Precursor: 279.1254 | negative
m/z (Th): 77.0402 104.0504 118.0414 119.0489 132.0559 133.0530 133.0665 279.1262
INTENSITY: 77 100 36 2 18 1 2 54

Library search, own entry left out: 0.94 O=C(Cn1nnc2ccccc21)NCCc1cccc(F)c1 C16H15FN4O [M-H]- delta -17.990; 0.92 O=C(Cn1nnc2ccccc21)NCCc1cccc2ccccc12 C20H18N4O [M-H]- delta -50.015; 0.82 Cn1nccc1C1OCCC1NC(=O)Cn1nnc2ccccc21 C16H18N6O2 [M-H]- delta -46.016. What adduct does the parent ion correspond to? [M-H]-. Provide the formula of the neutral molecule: C16H16N4O. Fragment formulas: 132.0559 C7H6N3-; 118.0414 C6H4N3-; 104.0504 C7H6N-; 77.0402 C6H5-. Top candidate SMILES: Cc1ccc(CNC(=O)Cn2nnc3ccccc32)cc1. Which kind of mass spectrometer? Bruker timsTOF Pro 2. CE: 20 eV. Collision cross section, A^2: 170.0.
